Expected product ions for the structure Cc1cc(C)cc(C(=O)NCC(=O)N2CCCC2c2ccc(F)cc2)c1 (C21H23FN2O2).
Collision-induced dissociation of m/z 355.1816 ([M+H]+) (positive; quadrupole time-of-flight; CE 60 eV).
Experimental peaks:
Product m/z	RelativeIntensity	assignment
77.0387	17	C6H5+
79.0544	22	C6H7+
103.0546	16	C8H7+
105.0703	100	C8H9+
109.0451	34	C7H6F+
133.0655	58
149.0768	20	C10H10F+
CCS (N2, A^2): 186.2
